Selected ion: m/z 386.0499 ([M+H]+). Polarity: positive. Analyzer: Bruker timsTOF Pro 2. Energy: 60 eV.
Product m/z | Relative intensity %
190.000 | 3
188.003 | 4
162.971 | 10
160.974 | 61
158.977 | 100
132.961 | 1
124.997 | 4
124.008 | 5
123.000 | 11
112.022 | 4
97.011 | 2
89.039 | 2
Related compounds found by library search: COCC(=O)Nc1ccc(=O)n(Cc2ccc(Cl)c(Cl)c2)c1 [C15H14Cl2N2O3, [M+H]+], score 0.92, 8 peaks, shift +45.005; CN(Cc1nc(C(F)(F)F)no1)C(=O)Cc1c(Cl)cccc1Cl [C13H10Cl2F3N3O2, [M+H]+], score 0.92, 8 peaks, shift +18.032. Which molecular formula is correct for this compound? C16H17Cl2N3O2S. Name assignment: 3-(carbamoylamino)-N-[(3,4-dichlorophenyl)methyl]-N-methyl-3-(thiophen-2-yl)propanamide. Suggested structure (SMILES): CN(Cc1ccc(Cl)c(Cl)c1)C(=O)CC(NC(N)=O)c1cccs1.
